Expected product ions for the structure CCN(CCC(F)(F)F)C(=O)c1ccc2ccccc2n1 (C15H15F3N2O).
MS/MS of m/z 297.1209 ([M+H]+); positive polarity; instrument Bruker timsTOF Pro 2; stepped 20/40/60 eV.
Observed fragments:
strong (>30%): 128.0500
medium (5-30%): 101.0389 156.0450 297.1210
weak (<5%): 77.0389
